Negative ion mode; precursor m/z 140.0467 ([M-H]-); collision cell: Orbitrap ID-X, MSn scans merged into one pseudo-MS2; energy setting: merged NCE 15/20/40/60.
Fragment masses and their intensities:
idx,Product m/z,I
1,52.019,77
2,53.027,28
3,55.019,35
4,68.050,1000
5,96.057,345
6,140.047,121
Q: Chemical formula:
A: C5H7N3O2
Q: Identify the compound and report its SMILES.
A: Cc1nnn(C)c1C(=O)O
